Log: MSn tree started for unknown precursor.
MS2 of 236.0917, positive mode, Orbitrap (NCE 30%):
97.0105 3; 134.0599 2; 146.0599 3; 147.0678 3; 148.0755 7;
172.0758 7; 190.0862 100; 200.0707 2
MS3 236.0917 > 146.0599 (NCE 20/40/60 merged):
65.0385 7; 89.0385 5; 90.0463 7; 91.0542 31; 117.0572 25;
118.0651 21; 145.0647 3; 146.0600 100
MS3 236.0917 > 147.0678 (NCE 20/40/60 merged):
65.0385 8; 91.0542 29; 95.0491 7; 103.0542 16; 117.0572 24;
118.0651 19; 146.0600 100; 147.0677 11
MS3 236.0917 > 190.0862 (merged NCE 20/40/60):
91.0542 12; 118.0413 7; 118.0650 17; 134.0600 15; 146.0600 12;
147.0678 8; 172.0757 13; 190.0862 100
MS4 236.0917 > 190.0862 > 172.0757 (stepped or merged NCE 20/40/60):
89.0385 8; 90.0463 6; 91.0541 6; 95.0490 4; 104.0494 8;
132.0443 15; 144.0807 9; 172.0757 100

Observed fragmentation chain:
C12H14NO4+ -(C3H6O3)-> C9H8NO+
C12H14NO4+ -(C3H5O3)-> C9H9NO+
C12H14NO4+ -(CH2O2)-> C11H12NO2+ -(H2O)-> C11H10NO+
1. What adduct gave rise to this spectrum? [M+H]+
2. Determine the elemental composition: C12H13NO4
3. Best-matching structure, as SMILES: CC(O)(CN1Cc2ccccc2C1=O)C(=O)O
